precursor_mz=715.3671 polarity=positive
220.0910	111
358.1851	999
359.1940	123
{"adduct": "[2M+H]+", "formula": "C18H23N5O3", "name": "3-[(3R,4R)-3-cyclopropyl-4-[3-(methoxymethyl)-1H-1,2,4-triazol-5-yl]pyrrolidine-1-carbonyl]-2-methoxypyridine", "smiles": "COCc1n[nH]c(C2CN(C(=O)c3cccnc3OC)CC2C2CC2)n1", "instrument": "Bruker timsTOF Pro 2", "collision_energy": "20 eV", "ccs": "275.3"}
